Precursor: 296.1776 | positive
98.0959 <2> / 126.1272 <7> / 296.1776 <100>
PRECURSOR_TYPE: [M+H]+
Computed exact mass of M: 295.1703
What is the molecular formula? C17H26ClNO
Which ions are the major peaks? 126.1272 C8H16N+
Class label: Benzene and substituted derivatives / Halobenzenes
Please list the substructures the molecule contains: tertiary amine, benzene ring, piperidine, aryl chloride
What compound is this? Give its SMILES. Clc1ccc(CCCOCCCN2CCCCC2)cc1
Name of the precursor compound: Pitolisant
Instrument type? Orbitrap ID-X
Collision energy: 20% (normalized)
